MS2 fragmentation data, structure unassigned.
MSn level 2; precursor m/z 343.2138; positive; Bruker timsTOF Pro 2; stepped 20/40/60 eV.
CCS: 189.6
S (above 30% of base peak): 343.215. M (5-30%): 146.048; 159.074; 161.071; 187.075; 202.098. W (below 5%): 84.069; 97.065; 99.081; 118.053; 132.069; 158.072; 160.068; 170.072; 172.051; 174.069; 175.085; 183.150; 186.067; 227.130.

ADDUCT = [M+H]+
PRECURSOR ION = C19H27N4O2+
FRAGMENTS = 202.098 C11H12N3O+, 186.067 C10H8N3O+, 161.071 C9H9N2O+, 158.072 C9H8N3+, 146.048 C8H6N2O+
FORMULA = C19H26N4O2
SMILES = COc1cccc2ncnc(N3CCN(CC4CCOCC4)CC3)c12
